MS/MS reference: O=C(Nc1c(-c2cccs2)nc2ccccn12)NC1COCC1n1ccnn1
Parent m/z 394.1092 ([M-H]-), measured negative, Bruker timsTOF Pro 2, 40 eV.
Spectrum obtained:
68.026 10 C2H2N3-
214.044 100 C11H8N3S-
239.043 3
240.023 8 C12H6N3OS-
